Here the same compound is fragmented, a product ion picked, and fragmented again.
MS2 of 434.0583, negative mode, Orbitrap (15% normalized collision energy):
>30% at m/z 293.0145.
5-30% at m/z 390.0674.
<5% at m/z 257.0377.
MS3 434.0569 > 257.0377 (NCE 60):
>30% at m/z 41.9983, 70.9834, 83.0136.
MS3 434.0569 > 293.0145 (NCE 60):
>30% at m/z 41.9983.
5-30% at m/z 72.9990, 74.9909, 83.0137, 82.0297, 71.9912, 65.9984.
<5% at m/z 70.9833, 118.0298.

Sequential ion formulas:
C19H17ClN3O5S- -(C6H7NO3)-> C13H10ClN2O2S-
- Ion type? [M-H]-
- Proposed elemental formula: C19H18ClN3O5S
- Resolved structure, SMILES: Cc1onc(-c2ccccc2Cl)c1C(=O)NC1C(=O)N2C1SC(C)(C)C2C(=O)O
- State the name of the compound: cloxacillin
